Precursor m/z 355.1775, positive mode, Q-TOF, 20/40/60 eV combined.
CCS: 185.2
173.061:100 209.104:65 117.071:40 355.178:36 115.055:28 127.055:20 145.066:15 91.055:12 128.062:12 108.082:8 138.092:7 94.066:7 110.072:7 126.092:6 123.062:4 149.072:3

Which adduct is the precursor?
[M+H]+
Formula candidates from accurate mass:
C10H24FN8O3P (+2.6 ppm), C19H22N4O3 (+2.9 ppm), C17H21F3N4O (+9.8 ppm); 52 CHNOPSFCl formulas within 10 ppm
Molecular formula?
C19H22N4O3
Formula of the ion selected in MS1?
C19H23N4O3+
2D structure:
c1(C2CN(C(=O)c3oc4ccccc4c3CC)CC2OC)cn(C)nn1
Which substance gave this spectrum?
4-[(3S,4S)-1-(3-ethyl-1-benzofuran-2-carbonyl)-4-methoxypyrrolidin-3-yl]-1-methyl-1H-1,2,3-triazole
